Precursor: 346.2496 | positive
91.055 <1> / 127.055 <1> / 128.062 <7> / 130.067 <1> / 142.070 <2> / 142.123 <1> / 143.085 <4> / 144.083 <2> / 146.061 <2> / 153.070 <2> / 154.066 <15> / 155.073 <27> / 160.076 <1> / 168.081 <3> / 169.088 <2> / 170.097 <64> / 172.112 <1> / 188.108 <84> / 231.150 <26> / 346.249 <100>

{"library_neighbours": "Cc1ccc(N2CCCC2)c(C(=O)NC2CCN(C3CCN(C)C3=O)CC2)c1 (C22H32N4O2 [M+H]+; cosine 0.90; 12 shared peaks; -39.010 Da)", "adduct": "[M+H]+", "formula": "C20H31N3O2", "rdbe": "7", "smiles": "Cc1ccc(N2CCCC2)c(C(=O)NCCN2CCOCC2(C)C)c1", "instrument": "Bruker timsTOF Pro 2", "collision_energy": "stepped 20/40/60 eV", "ccs": "187.5"}
